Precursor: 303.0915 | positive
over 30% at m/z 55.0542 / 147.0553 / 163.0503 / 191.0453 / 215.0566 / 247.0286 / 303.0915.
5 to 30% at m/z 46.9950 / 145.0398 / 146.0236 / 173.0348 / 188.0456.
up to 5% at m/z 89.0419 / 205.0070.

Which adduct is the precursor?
[M+H]+
Formula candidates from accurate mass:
C9H17F3N4S2 (-1.5 ppm), C14H14N4O2S (+1.6 ppm), C8H20Cl2N6S (-1.6 ppm), C10H19FO7S (+2.2 ppm); 25 CHNOPSFCl formulas within 5 ppm
Candidate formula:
C14H14N4O2S
Resolved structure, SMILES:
CCCCSc1nc(=O)c2nc3ccccc3c(=O)n2[nH]1
Which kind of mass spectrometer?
Orbitrap ID-X
CE:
30% (normalized)
